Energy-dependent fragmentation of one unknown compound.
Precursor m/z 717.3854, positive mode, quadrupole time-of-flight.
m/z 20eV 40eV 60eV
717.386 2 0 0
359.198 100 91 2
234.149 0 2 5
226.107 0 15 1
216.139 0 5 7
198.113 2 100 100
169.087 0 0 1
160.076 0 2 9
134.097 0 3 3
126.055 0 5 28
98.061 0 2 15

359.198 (C20H27N2O4+) is most intense at low collision energy but is overtaken by 198.113 (C10H16NO3+) at high collision energy.
Question: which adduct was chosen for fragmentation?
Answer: [2M+H]+
Question: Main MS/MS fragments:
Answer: 359.198 C20H27N2O4+; 226.107 C11H16NO4+; 198.113 C10H16NO3+; 126.055 C6H8NO2+; 98.061 C5H8NO+
Question: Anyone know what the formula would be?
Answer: C20H26N2O4
Question: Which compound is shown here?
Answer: 3-methyl-1-oxo-1-(1,2,3,4-tetrahydroquinolin-1-yl)butan-2-yl 6-oxopiperidine-3-carboxylate
Question: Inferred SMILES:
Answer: CC(C)C(OC(=O)C1CCC(=O)NC1)C(=O)N1CCCc2ccccc21
